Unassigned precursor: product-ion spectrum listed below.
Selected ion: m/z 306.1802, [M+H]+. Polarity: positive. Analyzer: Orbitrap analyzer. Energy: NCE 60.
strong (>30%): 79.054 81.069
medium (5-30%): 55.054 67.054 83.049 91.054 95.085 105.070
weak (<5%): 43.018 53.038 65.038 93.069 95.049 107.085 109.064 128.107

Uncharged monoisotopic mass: 305.1739. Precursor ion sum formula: C16H24N3O3+. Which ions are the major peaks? 105.070 C8H9+, 95.085 C7H11+, 91.054 C7H7+, 83.049 C5H7O+, 81.069 C6H9+, 79.054 C6H7+, 67.054 C5H7+, 55.054 C4H7+. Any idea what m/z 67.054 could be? C5H7+. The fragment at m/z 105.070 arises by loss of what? C8H15N3O3. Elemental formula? C16H23N3O3. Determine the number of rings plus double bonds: 7. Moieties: amide; pyrrolidine. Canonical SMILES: C=CCC1(C(=O)N2CCC(c3nc(C)no3)C2)CCOCC1.
